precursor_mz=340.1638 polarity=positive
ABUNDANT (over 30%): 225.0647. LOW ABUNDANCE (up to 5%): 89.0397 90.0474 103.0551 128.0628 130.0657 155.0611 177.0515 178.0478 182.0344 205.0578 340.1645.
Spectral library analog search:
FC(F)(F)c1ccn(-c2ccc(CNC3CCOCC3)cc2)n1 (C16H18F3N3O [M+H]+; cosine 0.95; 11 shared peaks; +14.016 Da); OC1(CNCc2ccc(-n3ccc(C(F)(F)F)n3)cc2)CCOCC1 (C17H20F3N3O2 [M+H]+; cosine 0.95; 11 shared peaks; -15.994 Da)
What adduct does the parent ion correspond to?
[M+H]+
Formula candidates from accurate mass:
C17H20F3N3O (+2.0 ppm), C16H25ClF3NO (-3.4 ppm), C12H23F2N5O2S (+7.3 ppm), C9H22ClN9O3 (+9.2 ppm); 42 CHNOPSFCl formulas within 10 ppm
Composition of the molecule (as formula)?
C17H20F3N3O
Peak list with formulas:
225.0647 C11H8F3N2+
Structure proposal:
C(NC1CCC(O)CC1)c1ccc(-n2ccc(C(F)(F)F)n2)cc1
Instrument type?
Bruker timsTOF Pro 2
CE:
stepped 20/40/60 eV
CCS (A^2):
190.6
